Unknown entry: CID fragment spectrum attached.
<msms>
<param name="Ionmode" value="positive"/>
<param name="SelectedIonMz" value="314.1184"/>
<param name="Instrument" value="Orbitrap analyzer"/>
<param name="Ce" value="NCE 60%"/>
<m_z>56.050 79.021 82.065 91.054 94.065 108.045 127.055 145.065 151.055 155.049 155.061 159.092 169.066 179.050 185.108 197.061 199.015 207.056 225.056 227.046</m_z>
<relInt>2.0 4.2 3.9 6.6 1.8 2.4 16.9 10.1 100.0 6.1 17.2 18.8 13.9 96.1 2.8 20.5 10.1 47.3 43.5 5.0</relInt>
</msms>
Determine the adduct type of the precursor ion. [M+H]+. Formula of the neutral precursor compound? C21H15NO2. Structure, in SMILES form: Cc1cccc(NC(=O)c2cccc3c2C(=O)c2ccccc2-3)c1. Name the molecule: N-(3-methylphenyl)-9-oxo-9H-fluorene-1-carboxamide.
